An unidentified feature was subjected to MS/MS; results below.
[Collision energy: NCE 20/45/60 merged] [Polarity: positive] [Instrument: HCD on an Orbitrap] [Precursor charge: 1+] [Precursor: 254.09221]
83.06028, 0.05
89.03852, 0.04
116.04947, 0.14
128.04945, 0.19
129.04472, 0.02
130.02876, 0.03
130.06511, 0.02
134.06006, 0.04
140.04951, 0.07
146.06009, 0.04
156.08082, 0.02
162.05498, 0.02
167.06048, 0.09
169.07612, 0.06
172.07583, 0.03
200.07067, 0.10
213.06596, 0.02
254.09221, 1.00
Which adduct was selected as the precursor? [M+H]+. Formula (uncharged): C14H11N3O2. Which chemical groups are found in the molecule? carboxylic acid; benzene ring; pyridine; imidazole. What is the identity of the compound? 2-(2-methyl-1H-imidazol-1-yl)quinoline-4-carboxylic acid. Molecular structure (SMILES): Cc1nccn1-c1cc(C(=O)O)c2ccccc2n1.
